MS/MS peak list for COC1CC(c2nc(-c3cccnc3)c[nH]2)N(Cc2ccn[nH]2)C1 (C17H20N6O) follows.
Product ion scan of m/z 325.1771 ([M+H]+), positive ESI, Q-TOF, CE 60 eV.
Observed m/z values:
strong (>30%): 81.045 [C4H5N2+]
medium (5-30%): 148.087 [C8H10N3+] 100.076 [C5H10NO+] 68.050 [C4H6N+]
weak (<5%): 196.087 [C12H10N3+] 146.072 [C8H8N3+] 119.061 [C7H7N2+]
CCS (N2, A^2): 176.1
